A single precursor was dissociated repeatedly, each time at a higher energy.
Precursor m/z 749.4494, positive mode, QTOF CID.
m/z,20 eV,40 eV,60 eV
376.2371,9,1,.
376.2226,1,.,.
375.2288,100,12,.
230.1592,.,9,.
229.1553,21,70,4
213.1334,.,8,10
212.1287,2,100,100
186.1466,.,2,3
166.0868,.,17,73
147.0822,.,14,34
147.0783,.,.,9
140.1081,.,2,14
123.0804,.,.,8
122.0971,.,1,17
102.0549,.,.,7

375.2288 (C21H31N2O4+) dominates at low energy and 212.1287 (C11H18NO3+) at high energy.
Adduct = [2M+H]+
Fragments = 375.2288 C21H31N2O4+; 229.1553 C11H21N2O3+; 212.1287 C11H18NO3+; 166.0868 C9H12NO2+; 147.0822 C10H11O+; 140.1081 C8H14NO+; 122.0971 C8H12N+
Formula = C21H30N2O4
Smiles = CCOC1CC(O)C12CCN(C(=O)NC1COc3c1ccc(C)c3C)CC2
